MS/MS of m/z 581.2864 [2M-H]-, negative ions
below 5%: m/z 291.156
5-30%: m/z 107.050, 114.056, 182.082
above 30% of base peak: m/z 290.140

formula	C16H21NO4
groups	carboxylic acid; amide; benzene ring; pyrrolidine
smiles	O=C(O)C1CCN(C(=O)CCCOc2ccccc2C)C1
instrument	Bruker timsTOF Pro 2
collision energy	40 eV
ccs	241.4
